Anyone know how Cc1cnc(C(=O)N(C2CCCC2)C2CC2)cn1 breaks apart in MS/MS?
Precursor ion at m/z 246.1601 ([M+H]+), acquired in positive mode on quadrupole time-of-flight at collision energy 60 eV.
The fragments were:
30-100%	93.045 [C5H5N2+] 66.034 [C4H4N+] 95.061 [C5H7N2+]
5-30%	120.056 [C6H6N3+] 133.076 121.076 118.053
0-5%	134.072 [C7H8N3+] 107.062 91.055 [C7H7+] 80.049 [C5H6N+] 94.042 78.032
